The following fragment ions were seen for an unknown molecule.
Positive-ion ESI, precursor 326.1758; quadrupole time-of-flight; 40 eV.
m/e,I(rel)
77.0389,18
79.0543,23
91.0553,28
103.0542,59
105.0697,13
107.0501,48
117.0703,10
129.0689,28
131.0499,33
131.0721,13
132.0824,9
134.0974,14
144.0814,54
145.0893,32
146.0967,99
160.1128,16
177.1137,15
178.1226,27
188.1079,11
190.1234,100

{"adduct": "[M+H]+", "diagnostic_ions": "91.0553 = benzyl/tropylium; 77.0389 = phenyl", "formula": "C20H23NO3", "groups": "amide; alcohol; benzene ring; morpholine", "smiles": "CC1(c2ccccc2)CN(C(=O)C(CO)c2ccccc2)CCO1", "name": "3-hydroxy-1-(2-methyl-2-phenylmorpholin-4-yl)-2-phenylpropan-1-one"}
